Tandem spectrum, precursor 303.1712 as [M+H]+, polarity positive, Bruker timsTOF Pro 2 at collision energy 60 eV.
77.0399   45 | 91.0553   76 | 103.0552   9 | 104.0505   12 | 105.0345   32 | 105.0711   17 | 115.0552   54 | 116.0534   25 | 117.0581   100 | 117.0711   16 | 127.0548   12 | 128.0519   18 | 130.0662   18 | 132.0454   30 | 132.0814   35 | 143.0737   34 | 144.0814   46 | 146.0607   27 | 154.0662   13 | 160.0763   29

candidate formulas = C17H22N2O3 (+2.9 ppm), C14H26N2O3S (-8.2 ppm), C17H25ClF2 (+8.7 ppm); 22 CHNOPSFCl formulas within 10 ppm
formula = C17H22N2O3
precursor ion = C17H23N2O3+
fragments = 144.0814 C10H10N+, 143.0737 C10H9N+, 132.0814 C9H10N+, 132.0454 C8H6NO+, 117.0581 C8H7N+, 115.0552 C9H7+, 105.0345 C7H5O+, 77.0399 C6H5+
smiles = O=C(c1ccccc1N1CCOCC1)N1CC(O)C2(CC2)C1
